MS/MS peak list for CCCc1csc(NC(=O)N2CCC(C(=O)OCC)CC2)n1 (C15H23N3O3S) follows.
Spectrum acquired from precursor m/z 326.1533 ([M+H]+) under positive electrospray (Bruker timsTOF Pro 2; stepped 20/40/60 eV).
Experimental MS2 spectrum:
Abundant (above 30% of base peak): 158.118 169.044. Less abundant (5-30%): 84.081 112.076 128.071 140.004 171.040 326.154. Low abundance (below 5%): 110.060 156.103.
CCS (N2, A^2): 183.1
